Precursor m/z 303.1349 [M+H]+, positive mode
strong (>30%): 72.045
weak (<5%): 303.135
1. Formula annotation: C16H18N2O4
2. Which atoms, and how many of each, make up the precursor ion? C16H19N2O4+
3. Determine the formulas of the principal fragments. 72.045 C3H6NO+
4. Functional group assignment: carbamate, benzene ring
5. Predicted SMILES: O=C(Oc1cccc2c(OC(=O)N(C)C)cccc12)N(C)C
6. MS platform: Bruker timsTOF Pro 2
7. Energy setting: stepped 20/40/60 eV
8. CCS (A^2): 173.9
